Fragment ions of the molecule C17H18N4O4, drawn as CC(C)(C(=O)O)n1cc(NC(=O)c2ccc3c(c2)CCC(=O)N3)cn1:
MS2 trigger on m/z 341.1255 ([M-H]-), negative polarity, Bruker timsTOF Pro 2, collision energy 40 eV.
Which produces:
144.046 <37> = C9H6NO-
145.053 <27>
146.061 <100> = C9H8NO-
213.067 <19>
255.091 <64> = C13H11N4O2-
270.126 <21> = C15H16N3O2-
295.122 <57> = C16H15N4O2-
297.137 <69> = C16H17N4O2-
Ion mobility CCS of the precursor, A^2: 178.0
